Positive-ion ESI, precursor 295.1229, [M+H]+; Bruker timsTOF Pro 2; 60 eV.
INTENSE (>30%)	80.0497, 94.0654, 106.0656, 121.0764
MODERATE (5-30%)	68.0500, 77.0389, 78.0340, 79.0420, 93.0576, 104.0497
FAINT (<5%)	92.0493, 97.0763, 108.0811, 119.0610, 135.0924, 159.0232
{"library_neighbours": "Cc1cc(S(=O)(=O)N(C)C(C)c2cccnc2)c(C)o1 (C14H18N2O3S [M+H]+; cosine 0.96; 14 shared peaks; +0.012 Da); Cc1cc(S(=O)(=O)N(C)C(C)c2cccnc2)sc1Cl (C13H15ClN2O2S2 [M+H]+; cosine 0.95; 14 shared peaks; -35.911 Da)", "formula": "C13H18N4O2S", "groups": "sulfonamide, pyridine, pyrazole", "smiles": "Cc1c(S(=O)(=O)N(C)C(C)c2cccnc2)cnn1C"}
